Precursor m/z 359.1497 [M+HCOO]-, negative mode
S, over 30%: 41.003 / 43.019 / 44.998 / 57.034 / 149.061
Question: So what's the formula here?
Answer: C19H22O4
Question: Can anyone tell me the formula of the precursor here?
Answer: C20H23O6-
Question: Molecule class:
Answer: Linear diarylheptanoids
Question: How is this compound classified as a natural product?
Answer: Shikimates and Phenylpropanoids / Diarylheptanoids
Question: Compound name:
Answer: Platyphyllonol
Question: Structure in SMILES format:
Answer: O=C(CCc1ccc(O)cc1)CC(O)CCc1ccc(O)cc1
Question: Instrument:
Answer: Orbitrap ID-X
Question: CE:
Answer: NCE 60
